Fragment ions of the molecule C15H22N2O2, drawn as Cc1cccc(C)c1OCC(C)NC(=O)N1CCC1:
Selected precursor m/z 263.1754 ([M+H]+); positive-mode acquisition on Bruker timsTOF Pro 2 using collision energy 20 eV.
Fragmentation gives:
strong (>30%): 141.102
medium (5-30%): 84.044 113.071 263.176
